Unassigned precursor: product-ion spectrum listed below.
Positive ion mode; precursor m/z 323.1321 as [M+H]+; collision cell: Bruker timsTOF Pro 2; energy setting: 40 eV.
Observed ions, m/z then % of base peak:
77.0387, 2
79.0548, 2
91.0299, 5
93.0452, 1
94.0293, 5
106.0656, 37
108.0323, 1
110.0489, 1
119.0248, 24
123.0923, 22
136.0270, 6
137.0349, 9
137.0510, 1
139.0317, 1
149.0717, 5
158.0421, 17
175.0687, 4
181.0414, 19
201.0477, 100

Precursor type [M+H]+; M(neutral) = 323.1321 - 1.0073 = 322.1248 Da.
With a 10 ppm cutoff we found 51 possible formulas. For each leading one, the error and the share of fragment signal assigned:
C12H17F3N4O3 -1.4 ppm, 100%
C15H16F2N4O2 +2.1 ppm, 100%
C10H17ClF2N8 +4.8 ppm, 100%
Candidates C15H16F2N4O2 and C12H17F3N4O3 explain the spectrum equally; C15H16F2N4O2 is correct (+2.1 ppm, RDBE 9).
With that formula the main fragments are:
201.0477 C8H7F2N2O2+, loss of C7H10N2
181.0414 C8H6FN2O2+, loss of C7H11FN2
175.0687 C7H9F2N2O+, loss of C8H8N2O
158.0421 C7H6F2NO+, loss of C8H11N3O
137.0349 C6H5N2O2+, loss of C9H12F2N2
136.0270 C6H4N2O2+, loss of C9H13F2N2
106.0656 C7H8N+, loss of C8H9F2N3O2
Conclusion: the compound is Cc1cccc(CNC(=O)Nc2cccc(OCC(F)F)n2)n1, formula C15H16F2N4O2.
